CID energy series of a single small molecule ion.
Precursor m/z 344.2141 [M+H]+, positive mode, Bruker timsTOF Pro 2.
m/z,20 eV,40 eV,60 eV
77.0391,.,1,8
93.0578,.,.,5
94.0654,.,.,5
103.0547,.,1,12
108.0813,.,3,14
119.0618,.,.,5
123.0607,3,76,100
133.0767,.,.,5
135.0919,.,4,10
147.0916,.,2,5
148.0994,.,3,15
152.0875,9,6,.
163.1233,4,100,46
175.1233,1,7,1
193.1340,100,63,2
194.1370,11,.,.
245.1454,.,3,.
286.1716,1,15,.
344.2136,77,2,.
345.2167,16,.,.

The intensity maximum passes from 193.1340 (C11H17N2O+) at low energy to 123.0607 (C8H8F+) at high energy.
{"formula": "C20H26FN3O", "smiles": "CCn1cnc2c1CCN(Cc1cccc(C)c1F)C21CCOCC1"}
